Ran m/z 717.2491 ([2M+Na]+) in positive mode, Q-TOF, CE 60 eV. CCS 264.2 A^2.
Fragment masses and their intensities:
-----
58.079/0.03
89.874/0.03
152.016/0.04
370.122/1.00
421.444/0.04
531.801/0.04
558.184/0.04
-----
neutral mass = 347.1304
precursor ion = C34H42N6NaO6S2+
formula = C17H21N3O3S
rdbe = 9
groups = amide, methoxy, benzene ring
smiles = CCc1nnc(NC(=O)C2(c3ccccc3OC)CCOCC2)s1
